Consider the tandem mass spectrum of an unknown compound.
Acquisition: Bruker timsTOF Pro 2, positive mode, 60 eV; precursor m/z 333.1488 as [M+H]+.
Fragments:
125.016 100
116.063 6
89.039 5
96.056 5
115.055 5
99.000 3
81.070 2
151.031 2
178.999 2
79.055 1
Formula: C17H21ClN4O
Name: 1-(3-chlorophenyl)-N-[1-(1H-1,2,4-triazol-3-yl)ethyl]cyclohexane-1-carboxamide
Smiles: CC(NC(=O)C1(c2cccc(Cl)c2)CCCCC1)c1nc[nH]n1
